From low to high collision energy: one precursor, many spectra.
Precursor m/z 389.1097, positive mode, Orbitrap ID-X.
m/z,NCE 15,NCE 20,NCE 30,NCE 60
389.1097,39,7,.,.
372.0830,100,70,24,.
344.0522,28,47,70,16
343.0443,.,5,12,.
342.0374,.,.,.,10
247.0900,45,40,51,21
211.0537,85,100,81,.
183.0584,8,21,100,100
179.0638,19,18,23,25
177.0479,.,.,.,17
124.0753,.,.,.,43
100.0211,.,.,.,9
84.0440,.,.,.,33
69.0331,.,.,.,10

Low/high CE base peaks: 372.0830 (C18H18N3O2S2+) / 183.0584 (C8H11N2OS+).
{"adduct": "[M+H]+", "formula": "C18H20N4O2S2", "smiles": "c1(C#N)c(NC(=O)C(CC)Sc2nc(=O)cc(C)[nH]2)sc2c1CCCC2"}
